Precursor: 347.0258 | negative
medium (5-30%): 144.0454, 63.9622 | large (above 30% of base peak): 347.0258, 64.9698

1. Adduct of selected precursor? [M-H]-
2. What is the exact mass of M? 348.0335
3. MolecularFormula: C16H13ClN2O3S
4. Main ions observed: 144.0454 C9H6NO-, 64.9698 HO2S-, 63.9622 O2S-
5. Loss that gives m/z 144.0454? C7H6ClNO2S
6. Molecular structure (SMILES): O=S(=O)(NCc1cncc(-c2ccco2)c1)c1ccccc1Cl
7. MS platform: Orbitrap ID-X
8. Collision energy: stepped or merged NCE 20/30/60
